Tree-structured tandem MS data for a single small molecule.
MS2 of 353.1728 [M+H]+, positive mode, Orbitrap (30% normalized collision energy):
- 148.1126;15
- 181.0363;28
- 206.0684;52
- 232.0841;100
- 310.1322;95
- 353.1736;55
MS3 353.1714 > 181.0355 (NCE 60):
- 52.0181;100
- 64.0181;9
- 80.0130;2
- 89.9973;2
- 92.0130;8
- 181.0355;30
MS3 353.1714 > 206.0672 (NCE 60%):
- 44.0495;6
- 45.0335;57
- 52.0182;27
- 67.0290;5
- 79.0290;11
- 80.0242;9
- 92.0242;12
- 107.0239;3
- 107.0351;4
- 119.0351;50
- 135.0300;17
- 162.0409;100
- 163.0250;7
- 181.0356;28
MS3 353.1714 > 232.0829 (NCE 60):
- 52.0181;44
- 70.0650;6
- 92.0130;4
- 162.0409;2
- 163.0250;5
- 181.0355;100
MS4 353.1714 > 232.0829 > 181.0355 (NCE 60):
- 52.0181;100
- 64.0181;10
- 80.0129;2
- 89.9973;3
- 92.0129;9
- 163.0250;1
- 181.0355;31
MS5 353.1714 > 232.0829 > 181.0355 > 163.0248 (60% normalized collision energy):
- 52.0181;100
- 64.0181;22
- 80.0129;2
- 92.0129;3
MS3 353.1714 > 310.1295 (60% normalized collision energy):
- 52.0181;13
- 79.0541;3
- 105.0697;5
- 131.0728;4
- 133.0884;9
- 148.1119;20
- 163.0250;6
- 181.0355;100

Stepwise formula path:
C18H21N6O2+ -(C10H13N)-> C8H8N5O2+
C18H21N6O2+ -(C8H11N)-> C10H10N5O2+
C18H21N6O2+ -(C2H5N)-> C16H16N5O2+
1. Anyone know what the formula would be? C18H20N6O2
2. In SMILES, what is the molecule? Cc1cccc(N2CCN(C(=O)c3[nH]nc4c(=O)[nH]cnc34)CC2)c1C
